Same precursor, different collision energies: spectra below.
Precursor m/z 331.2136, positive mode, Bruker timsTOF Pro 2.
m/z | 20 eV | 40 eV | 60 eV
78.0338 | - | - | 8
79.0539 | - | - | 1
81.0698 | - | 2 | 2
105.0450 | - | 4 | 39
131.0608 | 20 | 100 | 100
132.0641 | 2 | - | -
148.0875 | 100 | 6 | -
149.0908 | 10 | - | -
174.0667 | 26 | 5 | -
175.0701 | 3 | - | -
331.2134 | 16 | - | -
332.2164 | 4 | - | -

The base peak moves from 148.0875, C8H10N3+, at the lowest energy to 131.0608, C8H7N2+, at the highest.
Precursor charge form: [M+H]+
Q: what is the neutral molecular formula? C18H26N4O2
What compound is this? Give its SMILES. CC(C)OC1CC(NC(=O)NCc2cn3ccccc3n2)C1(C)C
